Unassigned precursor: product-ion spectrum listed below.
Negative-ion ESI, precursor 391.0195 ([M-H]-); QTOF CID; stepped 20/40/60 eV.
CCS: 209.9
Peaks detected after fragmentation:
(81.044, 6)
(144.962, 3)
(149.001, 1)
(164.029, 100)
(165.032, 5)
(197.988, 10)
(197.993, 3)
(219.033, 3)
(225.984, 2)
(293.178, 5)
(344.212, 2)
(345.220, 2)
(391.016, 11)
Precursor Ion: C17H13Cl2N4OS-
Formula: C17H14Cl2N4OS
Smiles: Cn1cc(-c2ncc(C(=O)NC3CC3c3cccc(Cl)c3Cl)s2)cn1
